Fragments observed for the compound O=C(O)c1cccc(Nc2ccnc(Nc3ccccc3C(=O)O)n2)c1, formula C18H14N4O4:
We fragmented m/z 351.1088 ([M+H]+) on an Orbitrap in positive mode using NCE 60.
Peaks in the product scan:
{306.087, 16}; {305.103, 31} C17H13N4O2+; {287.093, 100} C17H11N4O+; {277.108, 31} C16H13N4O+; {261.077, 24}; {260.082, 24}; {259.098, 65} C16H11N4+; {258.090, 21}; {189.066, 67}; {186.066, 30} C10H8N3O+; {172.039, 63}; {169.040, 33}; {168.056, 28} C10H6N3+; {162.055, 44}; {144.044, 18}; {128.049, 27}
